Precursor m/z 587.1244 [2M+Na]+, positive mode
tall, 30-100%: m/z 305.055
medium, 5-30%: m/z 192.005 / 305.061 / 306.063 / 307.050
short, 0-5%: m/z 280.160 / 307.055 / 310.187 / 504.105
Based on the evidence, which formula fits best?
C12H14N2O4S
Common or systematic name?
4-(2-cyclopropyl-1,3-thiazole-4-carbonyl)morpholine-3-carboxylic acid
Molecular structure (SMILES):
O=C(O)C1COCCN1C(=O)c1csc(C2CC2)n1
MS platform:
Bruker timsTOF Pro 2
CE:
20 eV
CCS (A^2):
228.2
